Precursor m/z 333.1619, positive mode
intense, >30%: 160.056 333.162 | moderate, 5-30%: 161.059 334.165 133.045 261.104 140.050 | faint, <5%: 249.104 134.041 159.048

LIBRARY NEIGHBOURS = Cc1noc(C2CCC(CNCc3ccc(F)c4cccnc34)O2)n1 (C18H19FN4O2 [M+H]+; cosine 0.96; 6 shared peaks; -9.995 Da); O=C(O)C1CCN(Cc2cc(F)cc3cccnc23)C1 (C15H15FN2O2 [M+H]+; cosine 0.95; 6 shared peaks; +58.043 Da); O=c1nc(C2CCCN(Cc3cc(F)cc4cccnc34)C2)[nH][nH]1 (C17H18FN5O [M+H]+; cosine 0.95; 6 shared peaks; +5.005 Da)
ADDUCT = [M+H]+
CANDIDATE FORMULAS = C15H22F2N2O4 (-0.4 ppm), C15H28ClF3S (-1.8 ppm), C18H21FN2O3 (+3.0 ppm), C16H18F2N6 (-4.4 ppm), C13H21F5N2O2 (+6.9 ppm); 53 CHNOPSFCl formulas within 10 ppm
FORMULA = C18H21FN2O3
FRAGMENTS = 261.104 C14H14FN2O2+; 249.104 C13H14FN2O2+; 160.056 C10H7FN+; 140.050 C10H6N+
SMILES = COC(=O)CN(Cc1cc(F)cc2cccnc12)C1CCOCC1
INSTRUMENT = Bruker timsTOF Pro 2
COLLISION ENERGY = 20/40/60 eV combined
CCS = 173.6
